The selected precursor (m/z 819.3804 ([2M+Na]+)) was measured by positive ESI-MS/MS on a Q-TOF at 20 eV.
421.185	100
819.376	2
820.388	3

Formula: C21H26N4O4
